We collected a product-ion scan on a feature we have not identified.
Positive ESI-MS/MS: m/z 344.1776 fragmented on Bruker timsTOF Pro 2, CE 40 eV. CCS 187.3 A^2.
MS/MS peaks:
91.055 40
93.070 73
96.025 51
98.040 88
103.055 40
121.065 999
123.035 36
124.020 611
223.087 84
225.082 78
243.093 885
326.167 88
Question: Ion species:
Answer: [M+H]+
Question: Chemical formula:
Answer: C19H22FN3O2
Question: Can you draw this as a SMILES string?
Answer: O=C(Nc1ccc(CCN2CCC(O)CC2)cc1)c1ccncc1F
